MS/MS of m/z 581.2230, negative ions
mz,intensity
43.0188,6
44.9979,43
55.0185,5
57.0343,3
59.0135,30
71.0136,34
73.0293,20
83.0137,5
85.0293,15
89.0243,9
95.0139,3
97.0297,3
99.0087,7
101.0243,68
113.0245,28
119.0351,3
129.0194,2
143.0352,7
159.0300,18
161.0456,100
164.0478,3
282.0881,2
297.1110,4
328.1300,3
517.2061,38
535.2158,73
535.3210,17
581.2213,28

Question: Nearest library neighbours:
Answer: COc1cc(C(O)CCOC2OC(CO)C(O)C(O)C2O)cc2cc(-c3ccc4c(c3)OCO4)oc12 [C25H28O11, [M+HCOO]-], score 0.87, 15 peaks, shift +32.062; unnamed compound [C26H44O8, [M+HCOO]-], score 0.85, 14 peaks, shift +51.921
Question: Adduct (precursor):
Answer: [M+HCOO]-
Question: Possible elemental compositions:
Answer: C27H36O11 (-1.8 ppm), C28H41Cl2F3S (-1.9 ppm), C24H31ClF2N8O2 (+4.0 ppm); 199 CHNOPSFCl formulas within 5 ppm
Question: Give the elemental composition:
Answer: C27H36O11
Question: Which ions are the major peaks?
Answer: 535.2158 C27H35O11-, 517.2061 C27H33O10-, 161.0456 C6H9O5-, 101.0243 C4H5O3-, 44.9979 CHO2-
Question: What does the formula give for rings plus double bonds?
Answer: 10
Question: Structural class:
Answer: Phenylpropanoids and polyketides > 2-arylbenzofuran flavonoids
Question: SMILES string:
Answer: O1c2c(OC)cc(CCCO)cc2C(COC2OC(CO)C(O)C(O)C2O)C1c1ccc(OC)c(OC)c1
Question: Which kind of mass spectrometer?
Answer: Orbitrap ID-X
Question: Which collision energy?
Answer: stepped or merged NCE 15/20/30/60
